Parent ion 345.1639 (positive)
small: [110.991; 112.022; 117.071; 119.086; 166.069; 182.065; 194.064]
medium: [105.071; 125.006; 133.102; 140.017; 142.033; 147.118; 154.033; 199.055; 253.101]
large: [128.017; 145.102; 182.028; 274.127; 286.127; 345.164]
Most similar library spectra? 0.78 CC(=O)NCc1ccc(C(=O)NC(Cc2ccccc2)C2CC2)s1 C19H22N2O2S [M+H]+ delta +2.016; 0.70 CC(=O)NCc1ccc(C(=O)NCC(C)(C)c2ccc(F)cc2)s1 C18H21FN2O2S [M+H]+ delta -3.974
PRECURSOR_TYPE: [M+H]+
exact_mass_neutral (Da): 344.1558
What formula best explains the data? C19H24N2O2S
How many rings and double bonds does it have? 9
Predicted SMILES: CC(=O)NCc1ccc(C(=O)NCC(C)(C)c2ccc(C)cc2)s1
Which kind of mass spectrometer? Bruker timsTOF Pro 2
Collision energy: 20 eV
Collision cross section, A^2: 184.9
